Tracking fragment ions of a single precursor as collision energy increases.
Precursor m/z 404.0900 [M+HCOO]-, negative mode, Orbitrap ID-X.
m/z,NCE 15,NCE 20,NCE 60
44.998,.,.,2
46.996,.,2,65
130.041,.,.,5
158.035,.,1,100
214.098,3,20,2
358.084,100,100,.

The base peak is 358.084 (C15H15F3N3O2S-) when the collision energy is low and 158.035 (C8H4N3O-) when it is high.
fragments: 358.084 C15H15F3N3O2S-; 214.098 C12H12N3O-; 158.035 C8H4N3O-; 46.996 CH3S-
formula: C15H16F3N3O2S
smiles: CSCC(C)(C)C(=O)Nc1ccc(-c2noc(C(F)(F)F)n2)cc1
